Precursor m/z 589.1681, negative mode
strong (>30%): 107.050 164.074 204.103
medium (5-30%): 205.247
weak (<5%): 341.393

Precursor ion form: [2M-H]-. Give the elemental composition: C14H17NO4S. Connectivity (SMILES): Cc1ccccc1OCC(=O)NC1(C(=O)O)CCSC1. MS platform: Bruker timsTOF Pro 2. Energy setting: 60 eV. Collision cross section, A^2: 237.4.
